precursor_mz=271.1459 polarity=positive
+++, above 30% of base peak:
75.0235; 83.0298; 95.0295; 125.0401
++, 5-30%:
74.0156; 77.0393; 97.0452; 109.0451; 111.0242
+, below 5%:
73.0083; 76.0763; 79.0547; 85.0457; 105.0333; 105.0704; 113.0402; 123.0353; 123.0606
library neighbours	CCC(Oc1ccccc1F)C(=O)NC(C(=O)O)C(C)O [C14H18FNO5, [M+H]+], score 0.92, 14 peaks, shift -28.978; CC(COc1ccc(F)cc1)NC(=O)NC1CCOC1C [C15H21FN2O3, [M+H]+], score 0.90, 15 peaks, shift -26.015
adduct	[M+H]+
formula	C13H19FN2O3
precursor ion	C13H20FN2O3+
smiles	CC(O)CNC(=O)NC(C)COc1ccc(F)cc1
instrument	Bruker timsTOF Pro 2
collision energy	60 eV
ccs	162.5
